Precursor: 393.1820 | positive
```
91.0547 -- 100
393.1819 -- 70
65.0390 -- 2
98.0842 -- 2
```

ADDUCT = [M+H]+
NEUTRAL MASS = 392.1736
FORMULA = C23H24N2O4
DIAGNOSTIC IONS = 91.0547 = benzyl/tropylium
SMILES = O=C(COc1ccc2ccc(=O)oc2c1)N1CCCN(Cc2ccccc2)CC1
INSTRUMENT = Bruker timsTOF Pro 2
COLLISION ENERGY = stepped 20/40/60 eV
CCS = 186.7
